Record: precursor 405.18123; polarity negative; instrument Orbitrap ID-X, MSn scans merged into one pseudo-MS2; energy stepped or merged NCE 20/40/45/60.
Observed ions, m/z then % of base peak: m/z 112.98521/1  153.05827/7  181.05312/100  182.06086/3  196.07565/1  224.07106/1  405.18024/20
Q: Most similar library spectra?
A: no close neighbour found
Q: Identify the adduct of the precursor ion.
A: [M-H]-
Q: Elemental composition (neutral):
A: C24H26N2O4
Q: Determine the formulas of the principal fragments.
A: 181.05312 C12H7NO-; 153.05827 C11H7N-
Q: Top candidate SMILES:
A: c1ccc(OCCNCC(O)COc2cccc3[nH]c4ccccc4c23)c(OC)c1
Q: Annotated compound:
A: carvedilol
